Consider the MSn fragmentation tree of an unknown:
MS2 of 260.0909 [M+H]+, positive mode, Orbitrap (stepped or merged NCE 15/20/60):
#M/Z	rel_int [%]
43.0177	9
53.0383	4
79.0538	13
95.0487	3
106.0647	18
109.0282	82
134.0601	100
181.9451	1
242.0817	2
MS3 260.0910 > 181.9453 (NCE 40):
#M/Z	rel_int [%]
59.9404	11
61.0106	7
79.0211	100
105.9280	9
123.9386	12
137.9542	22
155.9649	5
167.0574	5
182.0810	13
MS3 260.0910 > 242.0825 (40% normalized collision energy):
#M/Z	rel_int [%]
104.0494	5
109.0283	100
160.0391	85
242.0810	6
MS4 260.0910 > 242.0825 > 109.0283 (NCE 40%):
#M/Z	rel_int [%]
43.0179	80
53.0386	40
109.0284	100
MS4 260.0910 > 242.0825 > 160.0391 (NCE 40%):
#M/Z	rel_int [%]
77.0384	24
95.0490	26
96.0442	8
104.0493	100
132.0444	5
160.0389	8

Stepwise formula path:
C14H14NO4+ -(H2O)-> C14H12NO3+ -(C8H7NO)-> C6H5O2+
C14H14NO4+ -(H2O)-> C14H12NO3+ -(C5H6O)-> C9H6NO2+
formula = C14H13NO4
smiles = c1(NC(=O)c2ccoc2C)c(C)cccc1C(=O)O
